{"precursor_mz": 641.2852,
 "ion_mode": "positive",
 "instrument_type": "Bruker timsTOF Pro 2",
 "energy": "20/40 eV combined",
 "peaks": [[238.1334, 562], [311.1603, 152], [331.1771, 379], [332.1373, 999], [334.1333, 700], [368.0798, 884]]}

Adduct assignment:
[2M+Na]+
Neutral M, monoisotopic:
309.1477
Proposed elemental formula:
C18H19N3O2
Which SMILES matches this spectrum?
c1cc(NC(=O)CNC(=O)C2CC=CCC2)c2ncccc2c1
